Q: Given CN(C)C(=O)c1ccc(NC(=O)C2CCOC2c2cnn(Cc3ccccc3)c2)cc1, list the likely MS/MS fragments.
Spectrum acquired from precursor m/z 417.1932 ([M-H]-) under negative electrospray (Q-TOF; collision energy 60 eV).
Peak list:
163.088,100
148.065,34
106.054,15
119.038,12
91.043,11
147.056,9
105.046,4
167.061,4
92.051,2
91.030,2
